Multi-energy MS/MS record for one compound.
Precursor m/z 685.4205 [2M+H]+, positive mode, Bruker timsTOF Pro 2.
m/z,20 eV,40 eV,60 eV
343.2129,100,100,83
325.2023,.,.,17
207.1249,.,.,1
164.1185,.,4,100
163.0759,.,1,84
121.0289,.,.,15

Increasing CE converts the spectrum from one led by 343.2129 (C19H27N4O2+) to one led by 164.1185 (C9H14N3+).
1. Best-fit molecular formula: C19H26N4O2
2. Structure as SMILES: c12nnc(CCNC(=O)c3ccc(OCCC)cc3)n1CCCCC2
